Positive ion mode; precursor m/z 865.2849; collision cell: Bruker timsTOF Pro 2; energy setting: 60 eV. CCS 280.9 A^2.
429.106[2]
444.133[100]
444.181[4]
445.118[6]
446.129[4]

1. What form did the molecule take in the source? [2M+Na]+
2. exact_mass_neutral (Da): 421.1460
3. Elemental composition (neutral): C23H23N3O3S
